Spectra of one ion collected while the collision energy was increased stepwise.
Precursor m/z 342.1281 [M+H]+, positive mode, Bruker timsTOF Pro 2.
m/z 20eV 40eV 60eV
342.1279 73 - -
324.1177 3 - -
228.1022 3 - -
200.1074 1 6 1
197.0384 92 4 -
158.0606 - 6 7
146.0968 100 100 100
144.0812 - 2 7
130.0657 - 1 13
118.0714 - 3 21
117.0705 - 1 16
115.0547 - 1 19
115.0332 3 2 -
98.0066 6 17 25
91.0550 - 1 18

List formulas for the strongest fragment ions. 146.0968 C10H12N+, 130.0657 C9H8N+, 117.0705 C9H9+, 115.0547 C9H7+, 98.0066 C4H4NS+, 91.0550 C7H7+. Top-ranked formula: C18H19N3O2S. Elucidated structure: c1cnc(CNC(=O)C2CC(=O)N(c3ccc4c(c3)CCC4)C2)s1. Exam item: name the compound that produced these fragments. 1-(2,3-dihydro-1H-inden-5-yl)-5-oxo-N-[(1,3-thiazol-2-yl)methyl]pyrrolidine-3-carboxamide.
